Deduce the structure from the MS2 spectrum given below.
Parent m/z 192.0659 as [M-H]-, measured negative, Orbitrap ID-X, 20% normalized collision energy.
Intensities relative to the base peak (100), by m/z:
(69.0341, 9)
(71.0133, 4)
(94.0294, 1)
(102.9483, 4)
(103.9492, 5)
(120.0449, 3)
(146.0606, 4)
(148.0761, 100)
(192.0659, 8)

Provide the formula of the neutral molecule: C10H11NO3. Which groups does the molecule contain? carboxylic acid, alcohol, pyridine. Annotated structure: C1C(C(=O)O)CC1(O)c1cccnc1.
